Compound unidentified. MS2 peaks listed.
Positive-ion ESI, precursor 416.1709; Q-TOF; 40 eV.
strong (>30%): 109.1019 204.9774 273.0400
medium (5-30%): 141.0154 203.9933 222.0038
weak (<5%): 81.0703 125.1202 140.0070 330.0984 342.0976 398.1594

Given [M+H]+, one obtains M = 416.1709 - 1.0073 = 415.1636 Da.
Mass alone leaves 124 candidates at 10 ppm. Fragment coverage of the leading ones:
C19H25F3N3O2P -0.1 ppm, 100%
C15H25N7O5S -0.4 ppm, 100%
C20H25ClF3N3O -0.5 ppm, 100%
C14H27ClFN5O6 +0.6 ppm, 100%
C20H27F2NO4S +1.8 ppm, 100%
Explained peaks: C20H27F2NO4S ties C15H25N7O5S. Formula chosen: C20H27F2NO4S (+1.8 ppm, RDBE 7).
The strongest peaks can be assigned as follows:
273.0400 C12H11F2O3S+, loss of C8H17NO
222.0038 C7H6F2NO3S+, loss of C13H22O
204.9774 C7H3F2O3S+, loss of C13H25NO
203.9933 C7H4F2NO2S+, loss of C13H24O2
141.0154 C7H3F2O+, loss of C13H25NO3S
109.1019 C8H13+, loss of C12H15F2NO4S
81.0703 C6H9+, loss of C14H19F2NO4S
For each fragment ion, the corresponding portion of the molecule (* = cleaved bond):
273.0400 *C(=O)c1c(F)ccc(S(=O)(=O)C2CCCC2)c1F
222.0038 *NC(=O)c1c(F)ccc(S(*)(=O)=O)c1F
204.9774 *C(=O)c1c(F)ccc(S(*)(=O)=O)c1F
141.0154 *C(=O)c1c(F)ccc(*)c1F
It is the C20H27F2NO4S compound drawn as C1(S(=O)(=O)c2ccc(F)c(C(=O)NC3CC(C)(C)OC3(C)C)c2F)CCCC1.
